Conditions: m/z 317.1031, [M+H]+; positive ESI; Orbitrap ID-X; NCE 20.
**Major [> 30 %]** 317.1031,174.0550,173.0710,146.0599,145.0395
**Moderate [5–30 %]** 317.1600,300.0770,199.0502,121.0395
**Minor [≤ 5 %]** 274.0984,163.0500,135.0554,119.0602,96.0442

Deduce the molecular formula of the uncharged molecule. C18H12N4O2. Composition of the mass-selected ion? C18H13N4O2+. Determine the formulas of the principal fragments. 300.0770 C18H10N3O2+, 173.0710 C10H9N2O+, 145.0395 C8H5N2O+, 119.0602 C7H7N2+. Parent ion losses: H3N (ammonia) to 300.0770. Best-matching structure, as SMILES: O=C(Nc1cc(-c2ccccn2)no1)c1ccc2ccccc2n1. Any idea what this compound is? N-[3-(PYRIDIN-2-YL)-1,2-OXAZOL-5-YL]QUINOLINE-2-CARBOXAMIDE.
